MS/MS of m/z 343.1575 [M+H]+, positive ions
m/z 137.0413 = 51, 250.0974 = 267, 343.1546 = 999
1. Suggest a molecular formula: C20H23ClN2O
2. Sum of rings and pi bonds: 10
3. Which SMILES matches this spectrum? Cc1cc(C)c(N2CCN(C(=O)c3ccc(Cl)cc3)CC2)c(C)c1
4. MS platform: Orbitrap ID-X
5. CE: NCE 20%
